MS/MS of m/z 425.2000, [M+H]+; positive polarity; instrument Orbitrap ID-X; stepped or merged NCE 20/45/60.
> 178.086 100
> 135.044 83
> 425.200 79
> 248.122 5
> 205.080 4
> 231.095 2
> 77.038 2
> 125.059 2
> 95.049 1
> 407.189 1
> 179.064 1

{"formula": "C23H28N4O2S", "smiles": "COc1ccc(C(=O)NCCN2CCN(c3nc4c(C)c(C)ccc4s3)CC2)cc1"}
